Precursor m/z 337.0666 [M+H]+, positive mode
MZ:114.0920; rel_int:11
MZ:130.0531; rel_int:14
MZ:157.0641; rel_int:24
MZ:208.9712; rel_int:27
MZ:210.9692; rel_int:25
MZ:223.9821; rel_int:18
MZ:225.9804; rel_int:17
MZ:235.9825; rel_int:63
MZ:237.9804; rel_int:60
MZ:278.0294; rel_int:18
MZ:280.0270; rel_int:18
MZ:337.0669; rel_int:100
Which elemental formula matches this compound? C14H17BrN4O. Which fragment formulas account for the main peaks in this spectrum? 278.0294 C12H13BrN3+, 235.9825 C9H7BrN3+, 223.9821 C8H7BrN3+, 208.9712 C8H6BrN2+, 130.0531 C8H6N2+, 114.0920 C6H12NO+. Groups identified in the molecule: amide; pyridine; aryl bromide. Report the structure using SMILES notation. C(Nc1ccnc2cc(Br)cnc12)C(C)(C)C(=O)NC. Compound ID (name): 3-[(7-bromo-1,5-naphthyridin-4-yl)amino]-N,2,2-trimethylpropanamide. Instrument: Bruker timsTOF Pro 2. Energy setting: 20/40/60 eV combined. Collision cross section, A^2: 171.8.
